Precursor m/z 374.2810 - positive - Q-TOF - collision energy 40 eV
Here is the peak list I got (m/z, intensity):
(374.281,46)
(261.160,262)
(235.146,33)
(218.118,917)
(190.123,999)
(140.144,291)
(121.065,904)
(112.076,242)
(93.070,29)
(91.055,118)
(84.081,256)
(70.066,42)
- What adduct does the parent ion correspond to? [M+H]+
- Chemical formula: C22H35N3O2
- Any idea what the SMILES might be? CC1(C)CC(NCc2ccccc2OCC(=O)N2CCCC2)CC(C)(C)N1
- Best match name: 1-(pyrrolidin-1-yl)-2-(2-{[(2,2,6,6-tetramethylpiperidin-4-yl)amino]methyl}phenoxy)ethan-1-one
